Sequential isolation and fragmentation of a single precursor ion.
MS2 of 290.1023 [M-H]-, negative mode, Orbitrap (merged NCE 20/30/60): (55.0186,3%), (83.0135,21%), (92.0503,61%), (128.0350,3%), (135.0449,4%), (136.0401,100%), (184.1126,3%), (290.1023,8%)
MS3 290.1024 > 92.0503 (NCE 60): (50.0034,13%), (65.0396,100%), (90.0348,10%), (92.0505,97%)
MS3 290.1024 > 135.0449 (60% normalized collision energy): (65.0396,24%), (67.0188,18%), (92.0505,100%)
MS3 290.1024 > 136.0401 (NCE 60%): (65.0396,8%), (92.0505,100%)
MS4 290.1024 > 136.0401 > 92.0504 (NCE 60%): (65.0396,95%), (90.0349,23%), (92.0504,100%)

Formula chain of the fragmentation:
C15H16NO5- -(C9H10O5)-> C6H6N-
C15H16NO5- -(C7H9NO3)-> C8H7O2-
C15H16NO5- -(C8H10O3)-> C7H6NO2- -(CO2)-> C6H6N-
formula: C15H17NO5
smiles: c1cc(C(=O)O)ccc1NC1CC(=O)OC1C(O)C=CC
